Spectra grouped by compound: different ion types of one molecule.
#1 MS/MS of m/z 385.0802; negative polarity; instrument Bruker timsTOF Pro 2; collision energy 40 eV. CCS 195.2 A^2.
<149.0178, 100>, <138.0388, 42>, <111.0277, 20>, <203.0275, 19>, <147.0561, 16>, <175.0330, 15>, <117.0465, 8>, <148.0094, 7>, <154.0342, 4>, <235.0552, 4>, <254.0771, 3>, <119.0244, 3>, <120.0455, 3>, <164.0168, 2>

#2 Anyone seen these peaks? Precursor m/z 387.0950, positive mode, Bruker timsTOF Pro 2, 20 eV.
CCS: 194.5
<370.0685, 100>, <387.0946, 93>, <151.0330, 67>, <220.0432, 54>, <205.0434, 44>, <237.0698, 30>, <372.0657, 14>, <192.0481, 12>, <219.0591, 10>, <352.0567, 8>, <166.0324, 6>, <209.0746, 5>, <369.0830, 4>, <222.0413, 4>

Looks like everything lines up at 386.0875 from 385.0802 as [M-H]-; 386.0877 from 387.0950 as [M+H]+ neutral.
- what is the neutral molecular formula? C18H18N4O2S2
- Write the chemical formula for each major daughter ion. from the [M+H]+ precursor, 370.0685 C18H16N3O2S2+, 237.0698 C11H13N2O2S+, 220.0432 C11H10NO2S+, 205.0434 C10H9N2OS+, 151.0330 C7H7N2S+
- Tentative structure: CC(Sc1nc2ccccc2[nH]1)C(=O)Nc1sc2c(c1C(N)=O)CCC2
